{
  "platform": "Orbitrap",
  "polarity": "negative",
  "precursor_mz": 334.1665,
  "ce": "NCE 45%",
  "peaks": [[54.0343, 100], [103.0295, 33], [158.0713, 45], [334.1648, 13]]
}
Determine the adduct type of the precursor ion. [M-H]-. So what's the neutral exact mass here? 335.1746. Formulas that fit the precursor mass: C18H25NO5 (+1.5 ppm), C16H27F2NO2S (+2.1 ppm), C19H21N5O (-2.5 ppm), C13H26ClN5O3 (+4.1 ppm), C13H26ClF4N3 (-4.1 ppm); 13 CHNOPSFCl formulas within 5 ppm. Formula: C19H21N5O. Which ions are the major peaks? 158.0713 C9H8N3-. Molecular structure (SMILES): CN(C)c1cccc(C(=O)NCc2cc(-c3cccnc3)nn2C)c1.
